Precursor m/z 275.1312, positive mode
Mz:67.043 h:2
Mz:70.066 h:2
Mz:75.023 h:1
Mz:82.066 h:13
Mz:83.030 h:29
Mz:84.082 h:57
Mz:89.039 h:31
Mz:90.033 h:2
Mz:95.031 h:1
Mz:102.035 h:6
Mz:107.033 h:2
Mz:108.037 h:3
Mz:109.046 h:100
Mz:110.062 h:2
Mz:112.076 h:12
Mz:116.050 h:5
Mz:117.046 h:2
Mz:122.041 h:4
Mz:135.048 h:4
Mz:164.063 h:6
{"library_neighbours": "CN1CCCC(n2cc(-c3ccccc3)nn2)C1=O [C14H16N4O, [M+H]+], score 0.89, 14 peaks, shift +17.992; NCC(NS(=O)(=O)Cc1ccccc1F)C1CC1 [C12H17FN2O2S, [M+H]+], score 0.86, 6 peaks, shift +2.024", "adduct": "[M+H]+", "candidate_formulas": "C14H15FN4O (+3.4 ppm), C13H19FO5 (+8.3 ppm), C11H21F3O2S (+9.1 ppm); 21 CHNOPSFCl formulas within 10 ppm", "formula": "C14H15FN4O", "precursor_ion": "C14H16FN4O+", "diagnostic_ions": "109.046 = fluorobenzyl, 84.082 = tetrahydropyridinium (piperidine type)", "smiles": "CN1CCCC(n2cc(-c3ccccc3F)nn2)C1=O", "instrument": "Bruker timsTOF Pro 2", "collision_energy": "60 eV"}
